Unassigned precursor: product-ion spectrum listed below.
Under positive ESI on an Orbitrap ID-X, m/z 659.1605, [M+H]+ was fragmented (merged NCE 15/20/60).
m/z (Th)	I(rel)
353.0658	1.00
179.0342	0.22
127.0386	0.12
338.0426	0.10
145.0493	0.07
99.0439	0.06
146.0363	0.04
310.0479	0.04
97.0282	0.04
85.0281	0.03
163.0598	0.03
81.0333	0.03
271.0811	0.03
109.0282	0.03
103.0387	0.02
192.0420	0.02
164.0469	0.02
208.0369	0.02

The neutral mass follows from [M+H]+ as 659.1605 - 1.0073 = 658.1532 Da.
A 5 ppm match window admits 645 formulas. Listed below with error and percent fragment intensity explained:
C26H35N4O10PS2 0.0 ppm, 100%
C30H32Cl2N6O5S 0.0 ppm, 100%
C25H23FN10O11 +0.1 ppm, 100%
C29H32F2O13S +0.1 ppm, 100%
C31H30O16 -0.2 ppm, 100%
Fragment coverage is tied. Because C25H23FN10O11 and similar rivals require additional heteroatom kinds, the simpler C31H30O16 is chosen (-0.2 ppm; RDBE 17).
Identify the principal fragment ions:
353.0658 C19H13O7+, loss of C12H18O9
338.0426 C18H10O7+, loss of C13H21O9
310.0479 C17H10O6+, loss of C14H21O10
179.0342 C9H7O4+, loss of C22H24O12
146.0363 C9H6O2+, loss of C22H25O14
145.0493 C6H9O4+, loss of C25H22O12
127.0386 C6H7O3+, loss of C25H24O13
99.0439 C5H7O2+, loss of C26H24O14
97.0282 C5H5O2+, loss of C26H26O14
Verdict: HY-N8128, formula C31H30O16, SMILES COc1cc2cc(Oc3ccc4ccc(=O)oc4c3)c(=O)oc2cc1OC1OC(COC(=O)CC(C)(O)CC(=O)O)C(O)C(O)C1O.
What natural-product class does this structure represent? Shikimates and Phenylpropanoids / Coumarins
Which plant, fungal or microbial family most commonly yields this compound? Thymelaeaceae
